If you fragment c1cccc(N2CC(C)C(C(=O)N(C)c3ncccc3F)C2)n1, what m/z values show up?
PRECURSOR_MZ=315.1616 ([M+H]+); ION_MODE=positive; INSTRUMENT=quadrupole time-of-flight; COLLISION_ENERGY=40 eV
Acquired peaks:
(78.035, 7)
(83.050, 3) = C5H7O+
(95.050, 4) = C6H7O+
(95.061, 3)
(105.045, 3)
(107.061, 14)
(119.061, 5)
(121.040, 4) = C6H5N2O+
(127.067, 10) = C6H8FN2+
(130.066, 4)
(133.077, 3) = C8H9N2+
(144.081, 9) = C10H10N+
(145.078, 4)
(146.084, 11) = C9H10N2+
(156.069, 6) = C10H8N2+
(159.092, 5)
(161.108, 48) = C10H13N2+
(171.092, 72)
(174.079, 12) = C10H10N2O+
(189.103, 100) = C11H13N2O+
